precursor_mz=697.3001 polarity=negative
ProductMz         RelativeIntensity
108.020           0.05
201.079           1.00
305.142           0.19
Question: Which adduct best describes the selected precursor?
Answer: [2M-H]-
Question: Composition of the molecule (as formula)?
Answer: C19H19N5O2
Question: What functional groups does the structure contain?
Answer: amide; urea; benzene ring; pyrazole
Question: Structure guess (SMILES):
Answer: NC(=O)Nc1cccc(C(=O)Nc2ccnn2CCc2ccccc2)c1
Question: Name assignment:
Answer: 3-(carbamoylamino)-N-[1-(2-phenylethyl)-1H-pyrazol-5-yl]benzamide
Question: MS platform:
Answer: Bruker timsTOF Pro 2
Question: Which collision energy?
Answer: 60 eV
Question: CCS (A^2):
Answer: 256.2
